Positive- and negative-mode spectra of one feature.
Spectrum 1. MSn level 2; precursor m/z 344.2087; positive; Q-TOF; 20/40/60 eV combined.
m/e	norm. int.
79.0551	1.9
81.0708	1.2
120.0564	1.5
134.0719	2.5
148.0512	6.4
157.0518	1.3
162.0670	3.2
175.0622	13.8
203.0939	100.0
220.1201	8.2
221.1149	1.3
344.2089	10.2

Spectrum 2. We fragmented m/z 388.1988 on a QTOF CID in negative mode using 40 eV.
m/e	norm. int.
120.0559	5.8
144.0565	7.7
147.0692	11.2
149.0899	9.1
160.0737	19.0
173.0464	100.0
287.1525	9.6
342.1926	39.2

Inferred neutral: 343.2014 from 344.2087 as [M+H]+; 343.2006 from 388.1988 as [M+HCOO]-
formula: C18H25N5O2
fragments: from the [M+HCOO]- precursor, 342.1926 C18H24N5O2-; 287.1525 C15H19N4O2-; 173.0464 C8H5N4O-; 147.0692 C7H7N4-; 144.0565 C8H6N3-
smiles: CCn1cc(-c2nn(C)cc2C(=O)NC2CCOC3(CCC3)C2)cn1
name: 1'-ethyl-1-methyl-N-{5-oxaspiro[3.5]nonan-8-yl}-1H,1'H-[3,4'-bipyrazole]-4-carboxamide
